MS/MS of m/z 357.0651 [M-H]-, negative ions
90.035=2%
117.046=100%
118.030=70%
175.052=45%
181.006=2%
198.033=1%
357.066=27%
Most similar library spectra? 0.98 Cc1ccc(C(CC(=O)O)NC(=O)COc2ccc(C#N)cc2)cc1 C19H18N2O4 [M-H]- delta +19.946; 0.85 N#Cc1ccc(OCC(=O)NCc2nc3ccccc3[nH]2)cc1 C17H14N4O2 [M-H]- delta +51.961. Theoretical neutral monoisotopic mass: 358.0720. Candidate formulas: C18H15ClN2O4 (+1.0 ppm), C19H10F4N2O (-1.5 ppm), C16H14N4O4S (-3.3 ppm), C9H19F4N2O4PS (-4.3 ppm), C17H18ClF2O2P (+6.4 ppm); 137 CHNOPSFCl formulas within 10 ppm. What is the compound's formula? C18H15ClN2O4. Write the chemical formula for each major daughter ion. 175.052 C9H7N2O2-; 118.030 C7H4NO-. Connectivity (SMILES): N#Cc1ccc(OCC(=O)NC(CC(=O)O)c2ccccc2Cl)cc1. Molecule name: 3-(2-chlorophenyl)-3-[2-(4-cyanophenoxy)acetamido]propanoic acid. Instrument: Bruker timsTOF Pro 2. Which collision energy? stepped 20/40/60 eV. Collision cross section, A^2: 184.0.
